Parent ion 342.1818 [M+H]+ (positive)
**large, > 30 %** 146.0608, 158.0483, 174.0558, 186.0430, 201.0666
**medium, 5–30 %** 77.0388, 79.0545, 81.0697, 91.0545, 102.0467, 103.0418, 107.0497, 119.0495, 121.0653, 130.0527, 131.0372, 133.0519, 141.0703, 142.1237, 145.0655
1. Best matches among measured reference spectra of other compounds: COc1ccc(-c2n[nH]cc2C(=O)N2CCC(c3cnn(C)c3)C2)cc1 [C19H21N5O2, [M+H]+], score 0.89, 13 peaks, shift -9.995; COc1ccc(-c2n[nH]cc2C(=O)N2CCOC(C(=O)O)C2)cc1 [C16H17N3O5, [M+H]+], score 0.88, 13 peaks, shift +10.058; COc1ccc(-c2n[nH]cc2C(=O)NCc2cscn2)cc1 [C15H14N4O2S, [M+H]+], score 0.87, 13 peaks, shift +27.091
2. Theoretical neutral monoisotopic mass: 341.1739
3. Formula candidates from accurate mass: C19H23N3O3 (+1.7 ppm), C17H20FN7 (-5.6 ppm), C14H29F2N3S2 (-7.5 ppm), C17H22F3N3O (+8.9 ppm), C14H21F2N7O (-8.9 ppm); 40 CHNOPSFCl formulas within 10 ppm
4. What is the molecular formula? C19H23N3O3
5. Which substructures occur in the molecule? amide, methoxy, benzene ring, morpholine, pyrazole
6. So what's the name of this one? 4-[3-(4-methoxyphenyl)-1H-pyrazole-4-carbonyl]-octahydro-2H-1,4-benzoxazine
7. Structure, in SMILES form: COc1ccc(-c2n[nH]cc2C(=O)N2CCOC3CCCCC32)cc1
8. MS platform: Bruker timsTOF Pro 2
9. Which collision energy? 60 eV
10. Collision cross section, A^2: 182.5
